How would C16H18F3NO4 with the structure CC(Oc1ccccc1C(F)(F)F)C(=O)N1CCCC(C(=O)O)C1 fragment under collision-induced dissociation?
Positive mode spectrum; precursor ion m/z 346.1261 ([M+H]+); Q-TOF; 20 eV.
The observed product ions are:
158.0985 = 4
166.0872 = 14
184.0979 = 4
278.1198 = 6
298.1261 = 70
326.1204 = 100 (C16H18F2NO4+)
328.1165 = 3 (C16H17F3NO3+)
346.1263 = 19 (C16H19F3NO4+)
Ion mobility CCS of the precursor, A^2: 170.0
